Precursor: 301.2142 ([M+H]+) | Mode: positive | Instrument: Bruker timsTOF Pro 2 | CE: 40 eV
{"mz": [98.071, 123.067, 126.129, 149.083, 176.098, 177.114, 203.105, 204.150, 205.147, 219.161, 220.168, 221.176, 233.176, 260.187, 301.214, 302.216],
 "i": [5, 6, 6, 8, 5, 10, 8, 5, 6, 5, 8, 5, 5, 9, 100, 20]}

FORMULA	C16H24N6
SMILES	Cc1cc(N)n(-c2cc(N3CCC(C(C)C)CC3)ncn2)n1
